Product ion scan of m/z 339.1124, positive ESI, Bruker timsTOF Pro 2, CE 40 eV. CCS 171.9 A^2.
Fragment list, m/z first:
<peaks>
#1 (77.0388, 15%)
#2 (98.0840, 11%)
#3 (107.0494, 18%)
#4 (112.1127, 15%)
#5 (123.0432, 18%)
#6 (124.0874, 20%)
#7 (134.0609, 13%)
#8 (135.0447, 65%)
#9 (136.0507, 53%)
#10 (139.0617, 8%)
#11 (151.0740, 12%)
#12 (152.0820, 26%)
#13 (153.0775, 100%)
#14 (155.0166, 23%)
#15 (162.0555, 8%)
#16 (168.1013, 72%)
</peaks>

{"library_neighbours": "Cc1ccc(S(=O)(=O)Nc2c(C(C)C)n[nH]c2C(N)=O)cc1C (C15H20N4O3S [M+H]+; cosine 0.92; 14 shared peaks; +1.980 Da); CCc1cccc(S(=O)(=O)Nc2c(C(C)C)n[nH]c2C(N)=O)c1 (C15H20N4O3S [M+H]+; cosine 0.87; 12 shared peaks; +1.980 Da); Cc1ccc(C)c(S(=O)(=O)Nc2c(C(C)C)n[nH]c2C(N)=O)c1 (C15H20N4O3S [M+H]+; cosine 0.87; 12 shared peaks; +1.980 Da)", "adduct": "[M+H]+", "neutral_mass": "338.1049", "candidate_formulas": "C14H18N4O4S (+0.7 ppm), C9H13F3N8O3 (-3.4 ppm), C12H17F3N4O2S (+8.0 ppm), C14H19ClN6S (-8.6 ppm); 82 CHNOPSFCl formulas within 10 ppm", "formula": "C14H18N4O4S", "fragments": "155.0166 C7H7O2S+; 153.0775 C6H9N4O+; 152.0820 C7H10N3O+; 136.0507 C6H6N3O+; 124.0874 C6H10N3+; 107.0494 C7H7O+; 77.0388 C6H5+", "diagnostic_ions": "77.0388 = phenyl", "smiles": "COc1ccc(S(=O)(=O)Nc2c(C(C)C)n[nH]c2C(N)=O)cc1"}
